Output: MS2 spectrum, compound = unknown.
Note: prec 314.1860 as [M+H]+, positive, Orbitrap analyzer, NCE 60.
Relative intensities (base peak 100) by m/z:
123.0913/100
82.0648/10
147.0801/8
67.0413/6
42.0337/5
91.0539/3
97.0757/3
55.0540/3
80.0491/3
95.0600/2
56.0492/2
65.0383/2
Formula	C18H23N3O2
Smiles	c1(C)nn(C)cc1C(C)NC(=O)C1CCc2ccc(OC)cc21
